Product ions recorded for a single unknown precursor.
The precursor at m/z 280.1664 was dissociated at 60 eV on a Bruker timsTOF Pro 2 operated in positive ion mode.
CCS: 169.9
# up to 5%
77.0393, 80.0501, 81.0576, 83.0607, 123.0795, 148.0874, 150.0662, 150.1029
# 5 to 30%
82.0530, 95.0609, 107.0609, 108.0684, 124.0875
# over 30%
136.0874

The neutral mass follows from [M+H]+ as 280.1664 - 1.0073 = 279.1591 Da.
Accurate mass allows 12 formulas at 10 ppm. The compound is C14H21N3O3 (+3.0 ppm, 6 rings plus double bonds).
Main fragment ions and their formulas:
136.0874 C7H10N3+, loss of C7H12O3
124.0875 C6H10N3+, loss of C8H12O3
108.0684 C6H8N2+, loss of C8H14NO3
107.0609 C6H7N2+, loss of C8H15NO3
95.0609 C5H7N2+, loss of C9H15NO3
80.0501 C5H6N+, loss of C9H16N2O3
Suggested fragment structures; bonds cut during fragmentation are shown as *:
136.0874 *CNc1cc(C)nc(C)n1
124.0875 *Nc1cc(C)nc(C)n1
108.0684 *c1cc(C)nc(C)n1
107.0609 *c1cc(C)nc(C)n1
The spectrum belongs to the C14H21N3O3 compound Cc1cc(NCC(C(=O)O)C2CCOCC2)nc(C)n1.
